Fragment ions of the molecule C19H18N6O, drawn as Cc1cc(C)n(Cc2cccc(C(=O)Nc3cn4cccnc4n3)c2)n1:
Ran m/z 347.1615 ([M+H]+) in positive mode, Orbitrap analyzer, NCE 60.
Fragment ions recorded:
97.0395	16
128.0493	19
146.0599	13
147.0664	61
154.0650	52
155.0602	100
156.0442	13
156.0680	21
169.0759	86
196.0869	16
206.0713	29
208.0743	60
223.0979	21
236.0693	75
250.0848	35
251.0926	64
